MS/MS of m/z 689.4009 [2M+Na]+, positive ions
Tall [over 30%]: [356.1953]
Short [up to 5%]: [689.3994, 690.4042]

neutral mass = 333.2052
formula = C18H27N3O3
instrument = Bruker timsTOF Pro 2
collision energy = 20 eV
ccs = 272.9
